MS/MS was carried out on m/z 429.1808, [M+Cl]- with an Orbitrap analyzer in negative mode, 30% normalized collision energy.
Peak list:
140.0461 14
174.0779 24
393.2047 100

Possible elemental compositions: C21H26N6O2 (-0.8 ppm), C20H39ClOS2 (-4.3 ppm), C20H30F4O3 (-4.3 ppm), C10H29ClF2N10O2 (-4.5 ppm); 37 CHNOPSFCl formulas within 5 ppm
What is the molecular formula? C21H26N6O2
2D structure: CCCCOc1ccc(C(=O)NCCNc2cc(-n3ccnc3C)ncn2)cc1
